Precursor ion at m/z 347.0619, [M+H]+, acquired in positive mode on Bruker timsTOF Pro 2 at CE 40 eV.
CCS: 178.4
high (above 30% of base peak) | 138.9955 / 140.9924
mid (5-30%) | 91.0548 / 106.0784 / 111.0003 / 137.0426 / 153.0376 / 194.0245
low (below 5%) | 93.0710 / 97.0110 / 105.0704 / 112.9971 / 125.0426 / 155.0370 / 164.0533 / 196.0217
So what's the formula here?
C17H15ClN2O2S
Annotated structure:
Cc1ccc(S(=O)Cc2noc(-c3ccc(Cl)cc3)n2)cc1C
